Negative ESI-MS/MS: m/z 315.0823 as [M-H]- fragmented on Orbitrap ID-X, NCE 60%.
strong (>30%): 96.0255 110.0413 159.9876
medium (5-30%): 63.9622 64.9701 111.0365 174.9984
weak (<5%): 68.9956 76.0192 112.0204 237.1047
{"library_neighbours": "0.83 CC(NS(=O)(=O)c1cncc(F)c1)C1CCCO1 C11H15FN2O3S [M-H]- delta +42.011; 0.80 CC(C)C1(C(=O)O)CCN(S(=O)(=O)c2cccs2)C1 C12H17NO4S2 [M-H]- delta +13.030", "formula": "C13H17FN2O4S", "fragments": "159.9876 C5H3FNO2S-, 96.0255 C5H3FN-, 63.9622 O2S-", "groups": "carboxylic acid, sulfonamide, pyridine, piperidine, aryl fluoride", "smiles": "CCC1(C(=O)O)CCN(S(=O)(=O)c2cncc(F)c2)CC1"}
